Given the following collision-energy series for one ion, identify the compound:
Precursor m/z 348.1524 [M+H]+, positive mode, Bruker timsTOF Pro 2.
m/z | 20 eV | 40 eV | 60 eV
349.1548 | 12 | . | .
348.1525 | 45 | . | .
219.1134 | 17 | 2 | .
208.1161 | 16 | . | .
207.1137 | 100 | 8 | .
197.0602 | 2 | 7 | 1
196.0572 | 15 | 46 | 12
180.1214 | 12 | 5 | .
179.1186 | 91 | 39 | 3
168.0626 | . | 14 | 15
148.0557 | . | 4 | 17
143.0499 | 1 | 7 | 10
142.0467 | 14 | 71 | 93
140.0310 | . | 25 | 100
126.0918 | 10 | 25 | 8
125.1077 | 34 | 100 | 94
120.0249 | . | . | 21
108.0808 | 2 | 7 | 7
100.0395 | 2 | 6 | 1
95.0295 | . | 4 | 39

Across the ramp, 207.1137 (C11H15N2O2+) is the base peak at the low end and 140.0310 (C7H4F2N+) at the high end.
formula	C18H19F2N3O2
smiles	O=C1CC(c2nc(CC3CCCC3)no2)CN1c1c(F)cccc1F
